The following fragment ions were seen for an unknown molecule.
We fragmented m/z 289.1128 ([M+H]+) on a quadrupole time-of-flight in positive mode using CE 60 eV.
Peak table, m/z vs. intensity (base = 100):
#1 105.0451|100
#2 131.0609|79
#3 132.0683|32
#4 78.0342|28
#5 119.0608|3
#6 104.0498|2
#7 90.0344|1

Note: [M+H]+ assumed; M = 289.1128 - 1.0073 = 288.1055 Da.
Even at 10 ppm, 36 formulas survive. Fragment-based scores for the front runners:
C9H11F3N8 -1.2 ppm, 100%
C19H13FN2 -2.6 ppm, 100%
C14H16N4OS +3.6 ppm, 100%
C16H14F2N2O -6.6 ppm, 100%
C11H12N8O2 -9.7 ppm, 100%
C14H16N4OS or C9H11F3N8? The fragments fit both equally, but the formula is C14H16N4OS (+3.6 ppm, RDBE 9).
Proposed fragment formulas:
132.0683 C8H8N2+, loss of C6H9N2OS
131.0609 C8H7N2+, loss of C6H10N2OS
105.0451 C6H5N2+, loss of C8H12N2OS
Observed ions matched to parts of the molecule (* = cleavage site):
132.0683 *Cc1cn2ccccc2n1
131.0609 *Cc1cn2ccccc2n1
Everything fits c12ccccn1cc(CSc1nnc(C(C)(C)C)o1)n2, a C14H16N4OS molecule.
